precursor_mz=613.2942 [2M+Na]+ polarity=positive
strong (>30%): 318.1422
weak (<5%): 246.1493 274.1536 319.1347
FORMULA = C14H21N3O4
GROUPS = amide, piperidine
SMILES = Cc1nn(CC(=O)N2CCCC(OCC3CC3)C2)c(=O)o1
NAME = 3-{2-[3-(cyclopropylmethoxy)piperidin-1-yl]-2-oxoethyl}-5-methyl-2,3-dihydro-1,3,4-oxadiazol-2-one
INSTRUMENT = Bruker timsTOF Pro 2
COLLISION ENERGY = 40 eV
CCS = 264.5
